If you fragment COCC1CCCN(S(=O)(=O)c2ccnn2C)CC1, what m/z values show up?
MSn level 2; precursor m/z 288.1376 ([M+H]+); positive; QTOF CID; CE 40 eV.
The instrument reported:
68.050 [0.03] C4H6N+
81.046 [0.10] C4H5N2+
81.070 [0.03] C6H9+
82.066 [0.86] C5H8N+
83.061 [0.09] C4H7N2+
83.073 [0.42] C5H9N+
95.061 [0.03]
95.086 [0.04] C7H11+
96.081 [0.16] C6H10N+
97.040 [0.27]
101.017 [0.03] C3H5N2S+
110.097 [0.39] C7H12N+
111.105 [0.37] C7H13N+
128.107 [0.07] C7H14NO+
145.007 [1.00] C4H5N2O2S+
188.048 [0.05] C6H10N3O2S+
Collision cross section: 166.8
